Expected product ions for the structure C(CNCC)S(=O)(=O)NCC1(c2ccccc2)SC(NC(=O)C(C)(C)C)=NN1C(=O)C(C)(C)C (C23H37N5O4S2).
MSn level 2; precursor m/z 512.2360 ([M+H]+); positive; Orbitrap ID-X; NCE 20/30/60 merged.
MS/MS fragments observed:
abundant [over 30%]: 57.0698 [C4H9+],133.0759,220.1006,245.1324 | less abundant [5 to 30%]: 58.0650 [C3H8N+],106.0650,138.0581 [C4H12NO2S+],161.0724,173.1077,187.1232 [C12H15N2+],190.0436,258.1480,259.1561,268.1120,274.1016 [C14H16N3OS+],376.1939
